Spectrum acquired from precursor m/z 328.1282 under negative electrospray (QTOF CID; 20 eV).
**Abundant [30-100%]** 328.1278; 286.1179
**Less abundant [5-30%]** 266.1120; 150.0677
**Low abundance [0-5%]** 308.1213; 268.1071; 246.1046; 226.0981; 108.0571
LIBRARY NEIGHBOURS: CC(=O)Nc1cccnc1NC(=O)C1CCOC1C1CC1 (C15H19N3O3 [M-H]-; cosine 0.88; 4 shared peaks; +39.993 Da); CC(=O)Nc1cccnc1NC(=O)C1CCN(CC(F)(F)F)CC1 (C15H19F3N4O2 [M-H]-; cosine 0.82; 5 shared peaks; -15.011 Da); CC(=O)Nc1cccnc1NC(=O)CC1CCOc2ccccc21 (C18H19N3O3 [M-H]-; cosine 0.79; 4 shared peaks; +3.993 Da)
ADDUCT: [M-H]-
NEUTRAL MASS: 329.1351
FORMULA: C15H18F3N3O2
NEUTRAL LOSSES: FH (hydrogen fluoride) to 308.1213; C2H2O (ketene) to 286.1179
SMILES: CC(=O)Nc1cccnc1NC(=O)C1CCCC(C(F)(F)F)C1
